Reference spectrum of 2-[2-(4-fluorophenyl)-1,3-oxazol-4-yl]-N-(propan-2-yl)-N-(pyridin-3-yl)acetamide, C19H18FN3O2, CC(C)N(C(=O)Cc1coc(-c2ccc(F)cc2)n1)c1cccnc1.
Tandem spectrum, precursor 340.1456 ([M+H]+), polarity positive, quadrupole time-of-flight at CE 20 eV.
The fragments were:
low	121.041
mid	298.099,176.051,95.061
high	340.146,137.108
CCS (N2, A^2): 183.4
